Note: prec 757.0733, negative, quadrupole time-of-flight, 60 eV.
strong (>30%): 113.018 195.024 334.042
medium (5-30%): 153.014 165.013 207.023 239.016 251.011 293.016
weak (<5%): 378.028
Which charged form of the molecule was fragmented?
[2M-H]-
Candidate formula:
C16H14ClN3O4S
Which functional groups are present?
carboxylic acid, amide, lactam, benzene ring, thiazole, aryl chloride
Best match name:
2-({[1-(2-chlorophenyl)-5-oxopyrrolidin-3-yl]formamido}methyl)-1,3-thiazole-4-carboxylic acid
Deduced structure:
O=C(O)c1csc(CNC(=O)C2CC(=O)N(c3ccccc3Cl)C2)n1
